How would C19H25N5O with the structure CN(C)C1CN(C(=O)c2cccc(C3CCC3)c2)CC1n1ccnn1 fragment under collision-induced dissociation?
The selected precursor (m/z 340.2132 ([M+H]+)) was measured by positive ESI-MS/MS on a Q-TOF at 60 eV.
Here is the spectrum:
m/z 77.039; 26 / 81.045; 6 / 91.055; 12 / 95.061; 3 / 96.069; 4 / 103.055; 100 / 109.076; 4 / 115.054; 4 / 116.063; 7 / 131.050; 47 / 131.086; 4 / 159.081; 15.
Collision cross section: 189.0
